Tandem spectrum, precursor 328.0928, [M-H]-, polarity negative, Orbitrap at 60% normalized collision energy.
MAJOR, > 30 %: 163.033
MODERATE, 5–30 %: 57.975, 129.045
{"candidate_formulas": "C11H16ClN7O3 (-0.7 ppm), C17H16FN3OS (+0.8 ppm), C16H15N3O5 (-3.3 ppm), C12H11F4N7 (-3.4 ppm), C11H19Cl2F2N5 (+4.6 ppm); 29 CHNOPSFCl formulas within 5 ppm", "formula": "C17H16FN3OS", "smiles": "Cc1cc(C)c(C#N)c(SCCC(=O)Nc2ccc(F)cc2)n1", "name": "3-[(3-cyano-4,6-dimethyl-2-pyridinyl)sulfanyl]-N-(4-fluorophenyl)propanamide"}
